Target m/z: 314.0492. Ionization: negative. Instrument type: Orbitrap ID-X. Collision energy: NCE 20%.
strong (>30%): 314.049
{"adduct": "[M-H]-", "candidate_formulas": "C16H13NO4S (-0.2 ppm), C9H13N7O2S2 (-2.3 ppm), C16H11ClFN3O (-3.1 ppm), C13H14FNO5S (-3.8 ppm), C17H9N5S (-4.4 ppm); 35 CHNOPSFCl formulas within 5 ppm", "formula": "C16H13NO4S", "groups": "ester, methoxy, sulfonamide, benzene ring", "smiles": "COC(=O)C1=C(c2ccccc2)c2ccccc2S(=O)(=O)N1"}
